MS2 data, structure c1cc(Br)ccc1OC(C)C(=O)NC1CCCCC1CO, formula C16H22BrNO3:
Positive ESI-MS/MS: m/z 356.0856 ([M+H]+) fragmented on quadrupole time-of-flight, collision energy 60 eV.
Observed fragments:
75.0290:52 | 77.0386:91 | 91.0553:354 | 92.0631:187 | 93.0715:93 | 95.0862:270 | 112.1130:145 | 120.0577:708 | 154.9498:1000 | 170.9813:289 | 198.9769:246
Ion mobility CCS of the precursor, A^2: 179.2
